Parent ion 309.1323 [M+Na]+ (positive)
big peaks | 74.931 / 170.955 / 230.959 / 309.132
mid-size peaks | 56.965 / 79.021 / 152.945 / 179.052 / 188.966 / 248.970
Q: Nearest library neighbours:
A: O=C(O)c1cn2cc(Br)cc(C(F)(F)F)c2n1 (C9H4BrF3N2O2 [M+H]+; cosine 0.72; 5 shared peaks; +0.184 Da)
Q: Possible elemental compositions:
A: C15H18N4O2 (+0.4 ppm), C12H22ClF3N2 (+2.5 ppm), C10H19ClN8 (+3.4 ppm), C12H19FN4O3 (-3.6 ppm); 11 CHNOPSFCl formulas within 5 ppm
Q: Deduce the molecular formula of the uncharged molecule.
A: C15H18N4O2
Q: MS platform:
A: Orbitrap ID-X
Q: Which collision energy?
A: stepped or merged NCE 20/30/60
